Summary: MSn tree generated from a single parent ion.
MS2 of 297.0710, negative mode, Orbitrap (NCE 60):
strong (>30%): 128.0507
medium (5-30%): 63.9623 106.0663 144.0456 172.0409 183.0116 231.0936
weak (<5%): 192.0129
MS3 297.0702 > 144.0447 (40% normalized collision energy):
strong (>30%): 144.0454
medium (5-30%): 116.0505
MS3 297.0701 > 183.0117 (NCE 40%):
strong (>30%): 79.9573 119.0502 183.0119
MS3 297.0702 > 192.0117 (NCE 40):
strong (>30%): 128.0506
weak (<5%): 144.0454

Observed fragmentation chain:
C16H13N2O2S- -(C7H7N)-> C9H6NO2S-
Adduct	[M-H]-
Formula	C16H14N2O2S
Smiles	c1ccc2c(S(=O)(=O)Nc3ccccc3C)cccc2n1
Name	N-(2-methylphenyl)quinoline-5-sulfonamide
